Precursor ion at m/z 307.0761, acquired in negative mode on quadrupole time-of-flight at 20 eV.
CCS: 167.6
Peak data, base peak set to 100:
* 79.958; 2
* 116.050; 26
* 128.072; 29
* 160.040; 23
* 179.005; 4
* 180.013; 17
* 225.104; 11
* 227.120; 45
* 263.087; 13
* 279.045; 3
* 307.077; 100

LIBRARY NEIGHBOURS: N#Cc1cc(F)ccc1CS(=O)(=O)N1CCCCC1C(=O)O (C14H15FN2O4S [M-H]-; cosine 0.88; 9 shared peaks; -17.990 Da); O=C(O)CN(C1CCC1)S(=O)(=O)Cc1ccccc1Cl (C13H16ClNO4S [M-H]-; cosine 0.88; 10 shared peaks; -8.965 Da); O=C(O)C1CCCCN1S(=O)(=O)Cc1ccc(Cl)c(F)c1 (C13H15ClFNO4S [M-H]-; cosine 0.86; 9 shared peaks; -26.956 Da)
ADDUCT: [M-H]-
NEUTRAL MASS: 308.0831
CANDIDATE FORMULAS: C14H16N2O4S (+1.0 ppm), C10H19ClF2O6 (-1.4 ppm), C7H16F3N4O4P (-8.9 ppm); 64 CHNOPSFCl formulas within 10 ppm
FORMULA: C14H16N2O4S
NAME: 2-[N-cyclobutyl(3-cyanophenyl)methanesulfonamido]acetic acid
SMILES: N#Cc1cccc(CS(=O)(=O)N(CC(=O)O)C2CCC2)c1
